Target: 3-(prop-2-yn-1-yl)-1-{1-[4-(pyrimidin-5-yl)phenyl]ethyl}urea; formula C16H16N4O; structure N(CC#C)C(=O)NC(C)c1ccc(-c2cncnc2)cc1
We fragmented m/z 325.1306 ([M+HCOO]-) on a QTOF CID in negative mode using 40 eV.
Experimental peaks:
95.0621 / 198
123.0574 / 64
154.0607 / 60
155.0616 / 1000
179.0610 / 121
183.0098 / 53
183.0919 / 64
206.0743 / 58
207.0919 / 112
208.0851 / 62
209.0606 / 359
224.0819 / 236
Ion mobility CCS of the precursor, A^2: 242.7
